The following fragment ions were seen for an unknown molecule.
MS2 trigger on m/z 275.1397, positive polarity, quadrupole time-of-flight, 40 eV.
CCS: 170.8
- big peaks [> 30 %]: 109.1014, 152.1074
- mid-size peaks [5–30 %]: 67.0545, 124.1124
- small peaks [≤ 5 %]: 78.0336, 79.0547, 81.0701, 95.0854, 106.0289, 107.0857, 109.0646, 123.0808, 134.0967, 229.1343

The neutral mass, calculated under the [M+H]+ assumption, is 275.1397 - 1.0073 = 274.1324 Da.
Within 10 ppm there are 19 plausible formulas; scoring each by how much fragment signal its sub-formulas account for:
C15H18N2O3 +2.5 ppm, 98%
C9H19N6O2P +6.2 ppm, 96%
C8H15FN8O2 +8.1 ppm, 96%
Rather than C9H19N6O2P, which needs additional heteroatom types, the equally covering C15H18N2O3 is selected (+2.5 ppm, RDBE 8).
Taking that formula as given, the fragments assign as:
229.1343 C14H17N2O+, loss of formic acid (or H2O + CO) (CH2O2)
152.1074 C9H14NO+, loss of C6H5NO2
124.1124 C8H14N+, loss of C7H5NO3
109.1014 C8H13+, loss of C7H6N2O3
107.0857 C8H11+, loss of C7H8N2O3
81.0701 C6H9+, loss of C9H10N2O3
67.0545 C5H7+, loss of C10H12N2O3
We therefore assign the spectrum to C(=O)(O)c1ccc(C(=O)N2CCC3(CCCC3)C2)cn1, a compound of formula C15H18N2O3.
